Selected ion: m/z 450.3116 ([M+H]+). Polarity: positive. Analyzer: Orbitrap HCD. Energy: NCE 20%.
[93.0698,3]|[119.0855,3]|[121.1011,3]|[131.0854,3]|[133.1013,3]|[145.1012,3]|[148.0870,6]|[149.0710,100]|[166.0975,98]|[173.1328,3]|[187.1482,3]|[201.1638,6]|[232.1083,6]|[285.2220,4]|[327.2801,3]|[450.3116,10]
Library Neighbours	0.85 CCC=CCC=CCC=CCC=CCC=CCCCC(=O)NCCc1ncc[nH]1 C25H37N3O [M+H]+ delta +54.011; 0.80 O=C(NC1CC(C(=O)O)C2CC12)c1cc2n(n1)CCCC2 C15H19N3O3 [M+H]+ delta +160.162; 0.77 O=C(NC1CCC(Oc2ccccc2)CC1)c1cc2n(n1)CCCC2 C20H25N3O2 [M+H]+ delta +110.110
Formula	C28H39N3O2
Name	Nicodicosapent
Smiles	CCC=CCC=CCC=CCC=CCC=CCCCC(=O)NCCNC(=O)c1cccnc1
